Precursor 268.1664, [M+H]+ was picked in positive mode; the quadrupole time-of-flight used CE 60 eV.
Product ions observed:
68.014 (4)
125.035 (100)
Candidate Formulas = C13H21N3O3 (+3.1 ppm), C12H26ClNO3 (-3.7 ppm), C7H22N7O2P (+7.0 ppm), C13H21F4N (-7.1 ppm); 11 CHNOPSFCl formulas within 10 ppm
Formula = C13H21N3O3
Fragments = 125.035 C5H5N2O2+, 68.014 C3H2NO+
Name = 3-(2-tert-butylmorpholine-4-carbonyl)-1-methyl-1H-pyrazol-5-ol
Smiles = Cn1nc(C(=O)N2CCOC(C(C)(C)C)C2)cc1O
